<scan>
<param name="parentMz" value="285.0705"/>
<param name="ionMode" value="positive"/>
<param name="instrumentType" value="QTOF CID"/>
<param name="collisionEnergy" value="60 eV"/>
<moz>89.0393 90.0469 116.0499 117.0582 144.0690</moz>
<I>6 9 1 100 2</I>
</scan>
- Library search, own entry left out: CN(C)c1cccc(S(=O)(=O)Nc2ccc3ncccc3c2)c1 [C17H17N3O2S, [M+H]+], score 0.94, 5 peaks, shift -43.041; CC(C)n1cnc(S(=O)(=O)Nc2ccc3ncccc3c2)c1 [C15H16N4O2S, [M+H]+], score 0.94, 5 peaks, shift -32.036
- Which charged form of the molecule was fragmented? [M+H]+
- Calc. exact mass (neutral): 284.0619
- Which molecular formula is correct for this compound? C15H12N2O2S
- Formula, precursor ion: C15H13N2O2S+
- What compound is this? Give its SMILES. O=S(=O)(Nc1ccc2ncccc2c1)c1ccccc1
